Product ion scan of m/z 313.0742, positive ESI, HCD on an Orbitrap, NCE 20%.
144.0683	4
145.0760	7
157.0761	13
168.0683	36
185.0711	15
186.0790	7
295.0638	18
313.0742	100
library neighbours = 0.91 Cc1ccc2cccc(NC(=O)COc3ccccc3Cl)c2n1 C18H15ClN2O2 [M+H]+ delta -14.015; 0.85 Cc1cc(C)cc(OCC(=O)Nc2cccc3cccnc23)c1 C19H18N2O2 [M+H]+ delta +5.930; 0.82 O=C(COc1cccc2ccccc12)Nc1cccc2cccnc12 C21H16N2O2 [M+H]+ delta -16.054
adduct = [M+H]+
formula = C17H13ClN2O2
fragments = 295.0638 C17H12ClN2O+; 186.0790 C11H10N2O+; 185.0711 C11H9N2O+; 168.0683 C11H8N2+; 157.0761 C10H9N2+; 145.0760 C9H9N2+; 144.0683 C9H8N2+
neutral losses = H2O (water) to 295.0638
groups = amide; benzene ring; pyridine; aryl chloride
smiles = O=C(COc1ccc(Cl)cc1)Nc1cccc2cccnc12
